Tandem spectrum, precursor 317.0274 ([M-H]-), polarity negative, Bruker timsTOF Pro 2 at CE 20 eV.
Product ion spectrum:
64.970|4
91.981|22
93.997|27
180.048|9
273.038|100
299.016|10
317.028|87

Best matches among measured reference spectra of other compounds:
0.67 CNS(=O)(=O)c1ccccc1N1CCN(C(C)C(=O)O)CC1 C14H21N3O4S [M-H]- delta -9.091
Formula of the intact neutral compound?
C11H14N2O5S2
Identify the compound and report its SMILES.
c1sc(C(=O)N2CCCC2C(=O)O)cc1S(=O)(=O)NC
